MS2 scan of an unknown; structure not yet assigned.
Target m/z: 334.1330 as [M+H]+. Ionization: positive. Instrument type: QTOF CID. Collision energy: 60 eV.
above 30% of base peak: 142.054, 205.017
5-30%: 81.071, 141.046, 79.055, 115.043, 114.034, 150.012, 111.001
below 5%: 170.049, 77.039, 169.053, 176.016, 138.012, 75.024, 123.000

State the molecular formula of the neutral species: C17H20ClN3O2
Substructures: amide, methoxy, benzene ring, pyrazole, aryl chloride
SMILES: COC1CCC(NC(=O)c2ccn(-c3ccc(Cl)cc3)n2)CC1
